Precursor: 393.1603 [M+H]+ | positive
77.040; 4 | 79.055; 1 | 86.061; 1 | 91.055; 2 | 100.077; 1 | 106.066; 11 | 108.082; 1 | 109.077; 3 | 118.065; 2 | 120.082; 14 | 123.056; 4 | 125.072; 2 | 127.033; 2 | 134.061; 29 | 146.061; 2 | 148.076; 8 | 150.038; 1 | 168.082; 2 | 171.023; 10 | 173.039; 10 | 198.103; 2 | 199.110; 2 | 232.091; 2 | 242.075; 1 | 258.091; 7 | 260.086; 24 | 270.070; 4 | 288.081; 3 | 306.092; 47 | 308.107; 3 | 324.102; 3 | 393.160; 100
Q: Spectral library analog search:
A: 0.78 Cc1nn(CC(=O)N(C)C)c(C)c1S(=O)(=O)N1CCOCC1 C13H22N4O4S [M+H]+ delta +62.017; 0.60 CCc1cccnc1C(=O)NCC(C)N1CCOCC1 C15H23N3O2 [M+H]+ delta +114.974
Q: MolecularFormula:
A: C18H24N4O4S
Q: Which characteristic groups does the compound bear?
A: amide, sulfonamide, benzene ring, morpholine, pyrazole
Q: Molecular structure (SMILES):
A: Cc1nn(CC(=O)N(C)c2ccccc2)c(C)c1S(=O)(=O)N1CCOCC1
Q: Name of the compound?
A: 2-[3,5-dimethyl-4-(morpholine-4-sulfonyl)-1H-pyrazol-1-yl]-N-methyl-N-phenylacetamide
Q: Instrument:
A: Bruker timsTOF Pro 2
Q: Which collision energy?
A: stepped 20/40/60 eV
Q: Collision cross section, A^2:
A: 194.6
